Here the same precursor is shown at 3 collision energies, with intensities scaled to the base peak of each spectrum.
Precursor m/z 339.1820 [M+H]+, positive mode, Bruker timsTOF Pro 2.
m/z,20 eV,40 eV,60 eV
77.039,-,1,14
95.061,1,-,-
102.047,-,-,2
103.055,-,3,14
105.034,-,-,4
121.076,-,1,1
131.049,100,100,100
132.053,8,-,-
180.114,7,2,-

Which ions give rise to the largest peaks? 131.049 C9H7O+, 103.055 C8H7+, 77.039 C6H5+
What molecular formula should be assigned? C19H22N4O2
Proposed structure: CN1C(=O)CC(CNCc2cc3ccccc3o2)C1c1cnn(C)c1
